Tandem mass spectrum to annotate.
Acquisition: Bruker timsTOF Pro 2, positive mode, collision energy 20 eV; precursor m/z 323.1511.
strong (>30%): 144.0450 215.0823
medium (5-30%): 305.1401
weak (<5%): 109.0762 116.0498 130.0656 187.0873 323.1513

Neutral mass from [M+H]+: 323.1511 - 1.0073 = 322.1438 Da.
Within 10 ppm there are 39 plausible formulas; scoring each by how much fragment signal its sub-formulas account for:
C15H19FN4O3 -0.9 ppm, 100%
C10H20ClFN8O +1.7 ppm, 99%
C9H20FN8O2P +2.3 ppm, 99%
C18H18N4O2 +2.6 ppm, 100%
C13H19ClN8 +5.3 ppm, 94%
Coverage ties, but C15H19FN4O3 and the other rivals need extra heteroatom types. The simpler C18H18N4O2 is right (+2.6 ppm; RDBE 12).
What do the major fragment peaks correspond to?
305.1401 C18H17N4O+, loss of water (H2O)
215.0823 C12H11N2O2+, loss of C6H8N2
187.0873 C11H11N2O+, loss of C7H8N2O
144.0450 C9H6NO+, loss of C9H13N3O
109.0762 C6H9N2+, loss of C12H10N2O2
Here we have 2-[1-(1H-indol-6-yl)-N-methylformamido]-N-(6-methylpyridin-2-yl)acetamide, C18H18N4O2, whose SMILES is Cc1cccc(NC(=O)CN(C)C(=O)c2ccc3cc[nH]c3c2)n1.
Remember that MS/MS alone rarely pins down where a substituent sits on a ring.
